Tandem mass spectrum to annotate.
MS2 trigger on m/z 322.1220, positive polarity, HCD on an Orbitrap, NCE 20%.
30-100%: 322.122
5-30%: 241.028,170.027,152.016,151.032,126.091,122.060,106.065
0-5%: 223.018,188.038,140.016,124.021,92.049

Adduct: [M+H]+
Formula: C15H19N3O3S
Smiles: CC1CCN(C(=O)C2=NN(C)c3ccccc3S2(=O)=O)CC1
